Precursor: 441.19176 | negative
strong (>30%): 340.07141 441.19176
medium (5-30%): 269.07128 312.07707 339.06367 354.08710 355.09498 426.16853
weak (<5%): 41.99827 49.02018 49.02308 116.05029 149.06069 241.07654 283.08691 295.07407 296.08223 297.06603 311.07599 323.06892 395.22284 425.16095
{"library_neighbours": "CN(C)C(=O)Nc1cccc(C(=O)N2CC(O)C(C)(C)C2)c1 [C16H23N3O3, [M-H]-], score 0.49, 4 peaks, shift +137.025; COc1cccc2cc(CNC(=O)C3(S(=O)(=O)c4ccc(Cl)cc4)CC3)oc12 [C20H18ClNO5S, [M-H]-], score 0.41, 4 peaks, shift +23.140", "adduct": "[M-H]-", "neutral_mass": "442.2005", "candidate_formulas": "C13H31ClN10O3S (+0.1 ppm), C21H26F4N4O2 (-0.3 ppm), C13H28ClF5N8O (-1.0 ppm), C17H33F2N4O3PS (+2.6 ppm), C26H26N4O3 (-3.3 ppm); 79 CHNOPSFCl formulas within 5 ppm", "formula": "C26H26N4O3", "fragments": "426.16853 C25H22N4O3-; 425.16095 C25H21N4O3-; 355.09498 C21H13N3O3-; 354.08710 C21H12N3O3-; 340.07141 C20H10N3O3-; 339.06367 C20H9N3O3-; 312.07707 C19H10N3O2-; 296.08223 C19H10N3O-", "smiles": "COc1ccc2c(c1)c(C1=C(c3c[nH]c4ccccc34)C(=O)NC1=O)cn2CCCN(C)C", "instrument": "Orbitrap ID-X, MSn scans merged into one pseudo-MS2", "collision_energy": "NCE 20/40/45/60 merged"}
